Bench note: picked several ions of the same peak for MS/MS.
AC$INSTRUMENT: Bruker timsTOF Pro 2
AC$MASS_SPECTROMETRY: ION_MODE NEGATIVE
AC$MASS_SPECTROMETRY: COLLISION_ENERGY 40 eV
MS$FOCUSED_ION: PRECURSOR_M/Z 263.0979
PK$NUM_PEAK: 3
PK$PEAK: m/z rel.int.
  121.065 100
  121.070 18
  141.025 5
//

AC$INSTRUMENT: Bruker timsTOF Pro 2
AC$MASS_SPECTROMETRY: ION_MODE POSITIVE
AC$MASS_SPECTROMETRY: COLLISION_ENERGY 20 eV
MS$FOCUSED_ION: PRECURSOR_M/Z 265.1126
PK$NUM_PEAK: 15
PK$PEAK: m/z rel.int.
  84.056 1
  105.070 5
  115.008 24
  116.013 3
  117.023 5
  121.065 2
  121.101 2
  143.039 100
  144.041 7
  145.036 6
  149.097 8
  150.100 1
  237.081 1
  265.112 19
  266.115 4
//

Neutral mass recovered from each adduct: 264.1052 from 263.0979 as [M-H]-; 264.1053 from 265.1126 as [M+H]+.
Q: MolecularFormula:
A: C12H16N4OS
Q: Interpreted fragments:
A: from the [M-H]- precursor, 141.025 C4H5N4S-; 121.065 C8H9O-
Q: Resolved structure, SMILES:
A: Cc1cccc(C)c1OCCSc1nnc(N)[nH]1
